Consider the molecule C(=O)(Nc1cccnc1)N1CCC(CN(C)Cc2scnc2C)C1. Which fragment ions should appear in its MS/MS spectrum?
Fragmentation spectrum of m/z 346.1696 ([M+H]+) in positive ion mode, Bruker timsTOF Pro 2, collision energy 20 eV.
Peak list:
mz,intensity,formula
112.022,8,C5H6NS+
115.124,3,C6H15N2+
121.040,21,C6H5N2O+
125.108,4,C7H13N2+
226.138,100,C11H20N3S+
232.055,2,C11H10N3OS+
Collision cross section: 179.0
